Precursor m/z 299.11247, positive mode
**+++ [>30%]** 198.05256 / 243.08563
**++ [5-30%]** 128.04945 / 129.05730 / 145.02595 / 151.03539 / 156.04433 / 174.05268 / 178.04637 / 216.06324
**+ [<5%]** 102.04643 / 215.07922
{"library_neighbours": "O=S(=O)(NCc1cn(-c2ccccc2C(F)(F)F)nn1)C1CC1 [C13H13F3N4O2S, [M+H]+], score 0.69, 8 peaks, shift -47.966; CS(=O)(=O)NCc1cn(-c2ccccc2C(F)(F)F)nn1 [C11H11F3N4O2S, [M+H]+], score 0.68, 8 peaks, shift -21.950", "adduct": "[M+H]+", "candidate_formulas": "C10H14F4N4O2 (-0.3 ppm), C13H13F3N4O (+3.5 ppm), C11H10N10O (+4.3 ppm); 22 CHNOPSFCl formulas within 5 ppm", "formula": "C13H13F3N4O", "fragments": "243.08563 C10H10F3N4+, 145.02595 C7H4F3+", "groups": "amide; benzene ring; trifluoromethyl", "smiles": "CCC(=O)NCc1cn(-c2cccc(C(F)(F)F)c2)nn1", "name": "N-({1-[3-(trifluoromethyl)phenyl]-1H-1,2,3-triazol-4-yl}methyl)propanamide", "instrument": "Orbitrap ID-X, MSn scans merged into one pseudo-MS2", "collision_energy": "NCE 20/30/40/60 merged"}
